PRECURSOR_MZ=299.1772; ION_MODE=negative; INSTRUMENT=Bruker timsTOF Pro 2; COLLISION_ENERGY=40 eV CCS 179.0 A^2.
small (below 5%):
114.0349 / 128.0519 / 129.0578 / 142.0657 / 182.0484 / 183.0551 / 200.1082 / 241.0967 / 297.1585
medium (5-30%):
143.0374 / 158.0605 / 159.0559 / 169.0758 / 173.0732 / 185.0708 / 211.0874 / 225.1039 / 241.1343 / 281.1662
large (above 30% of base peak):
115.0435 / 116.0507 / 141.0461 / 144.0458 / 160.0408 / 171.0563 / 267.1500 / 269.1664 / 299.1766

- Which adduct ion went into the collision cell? [M-H]-
- Exercise: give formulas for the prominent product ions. 171.0563 C10H7N2O-; 144.0458 C9H6NO-; 141.0461 C9H5N2-; 116.0507 C8H6N-; 115.0435 C8H5N-
- Candidate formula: C18H24N2O2
- Present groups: amide; alcohol; benzene ring; indole; pyrrolidine
- What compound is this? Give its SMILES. CC(C)CC1(CO)CCCN1C(=O)c1ccc2cc[nH]c2c1
